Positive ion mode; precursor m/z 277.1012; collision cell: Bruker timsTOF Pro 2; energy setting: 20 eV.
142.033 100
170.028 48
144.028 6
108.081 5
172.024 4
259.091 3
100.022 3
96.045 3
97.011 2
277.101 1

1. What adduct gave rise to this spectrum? [M+H]+
2. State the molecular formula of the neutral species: C14H16N2O2S
3. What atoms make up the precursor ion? C14H17N2O2S+
4. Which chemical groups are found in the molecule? amide; thioether; benzene ring
5. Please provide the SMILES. Cc1ccc(NC(=O)CSCc2cc(C)on2)cc1
6. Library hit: 2-{[(5-methyl-1,2-oxazol-3-yl)methyl]sulfanyl}-N-(4-methylphenyl)acetamide
